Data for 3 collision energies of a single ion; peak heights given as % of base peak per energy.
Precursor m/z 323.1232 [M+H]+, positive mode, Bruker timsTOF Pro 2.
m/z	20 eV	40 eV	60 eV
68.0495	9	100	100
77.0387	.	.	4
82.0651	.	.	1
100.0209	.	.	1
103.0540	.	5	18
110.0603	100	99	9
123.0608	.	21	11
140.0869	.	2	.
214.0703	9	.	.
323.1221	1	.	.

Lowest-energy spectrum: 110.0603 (C6H8NO+) on top. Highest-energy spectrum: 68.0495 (C4H6N+) on top.
Identify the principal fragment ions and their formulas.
123.0608 C8H8F+; 110.0603 C6H8NO+; 103.0540 C8H7+; 68.0495 C4H6N+
What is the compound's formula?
C16H19FN2O2S
Predicted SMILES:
Cc1noc(C)c1CSCC(=O)NCCc1ccc(F)cc1
